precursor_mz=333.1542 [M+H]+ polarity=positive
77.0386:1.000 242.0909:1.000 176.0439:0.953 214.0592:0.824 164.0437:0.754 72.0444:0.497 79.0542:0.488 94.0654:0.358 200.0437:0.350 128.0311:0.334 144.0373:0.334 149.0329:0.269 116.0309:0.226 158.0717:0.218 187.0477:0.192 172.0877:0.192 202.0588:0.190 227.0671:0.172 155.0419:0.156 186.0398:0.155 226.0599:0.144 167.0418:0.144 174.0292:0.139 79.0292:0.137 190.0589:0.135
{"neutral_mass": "332.1460", "formula": "C14H19F3N4O2", "precursor_ion": "C14H20F3N4O2+", "smiles": "CN(C)C(=O)CC1(O)CCCN(c2ccc(C(F)(F)F)nn2)C1", "instrument": "Bruker timsTOF Pro 2", "collision_energy": "60 eV", "ccs": "171.1"}
